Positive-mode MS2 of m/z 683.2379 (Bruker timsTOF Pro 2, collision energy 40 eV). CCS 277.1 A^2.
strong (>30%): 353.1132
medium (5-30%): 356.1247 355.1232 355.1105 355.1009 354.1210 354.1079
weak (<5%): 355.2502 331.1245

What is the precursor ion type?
[2M+Na]+
What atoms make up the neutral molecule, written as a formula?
C17H19ClN4O
Assign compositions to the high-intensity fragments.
353.1132 C17H19ClN4NaO+
